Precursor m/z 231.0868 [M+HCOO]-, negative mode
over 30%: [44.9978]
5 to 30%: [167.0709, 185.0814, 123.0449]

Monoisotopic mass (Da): 186.0892
Candidate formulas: C9H14O4 (-3.3 ppm), C10H15FS (+4.0 ppm)
Formula: C9H14O4
Molecular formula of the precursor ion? C10H15O6-
Note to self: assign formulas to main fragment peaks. 185.0814 C9H13O4-; 167.0709 C9H11O3-; 123.0449 C7H7O2-; 44.9978 CHO2-
What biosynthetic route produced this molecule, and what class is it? Polyketides; Linear polyketides
What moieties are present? lactone; alcohol
Identify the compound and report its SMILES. CC(O)CC1=CC(C(C)O)OC1=O
Genus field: Aspergillus
Instrument: Orbitrap ID-X
Collision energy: NCE 20%
